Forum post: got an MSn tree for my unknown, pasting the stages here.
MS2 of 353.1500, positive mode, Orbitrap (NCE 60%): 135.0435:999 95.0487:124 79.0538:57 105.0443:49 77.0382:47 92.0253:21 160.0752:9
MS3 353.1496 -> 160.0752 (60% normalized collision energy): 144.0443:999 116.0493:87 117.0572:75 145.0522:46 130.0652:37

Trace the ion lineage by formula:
C20H21N2O4+ -(C10H11NO3)-> C10H10NO+
Q: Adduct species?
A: [M+H]+
Q: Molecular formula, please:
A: C20H20N2O4
Q: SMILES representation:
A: COC(=O)C(Cc1c[nH]c2ccccc12)NC(=O)c1ccccc1OC
